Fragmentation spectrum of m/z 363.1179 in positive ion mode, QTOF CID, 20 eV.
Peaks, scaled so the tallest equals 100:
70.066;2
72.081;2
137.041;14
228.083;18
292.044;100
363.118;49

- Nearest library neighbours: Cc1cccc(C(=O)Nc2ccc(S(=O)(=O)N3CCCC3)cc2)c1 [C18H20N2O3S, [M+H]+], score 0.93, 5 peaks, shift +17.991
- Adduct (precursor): [M+H]+
- Which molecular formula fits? C18H19FN2O3S
- Fragment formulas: 292.044 C14H11FNO3S+, 228.083 C14H11FNO+, 137.041 C8H6FO+
- Marker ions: 70.066 = pyrrolinium (proline/pyrrolidine immonium)
- Which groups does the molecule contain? amide, sulfonamide, benzene ring, pyrrolidine, aryl fluoride
- Please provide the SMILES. Cc1cc(C(=O)Nc2ccc(S(=O)(=O)N3CCCC3)cc2)ccc1F
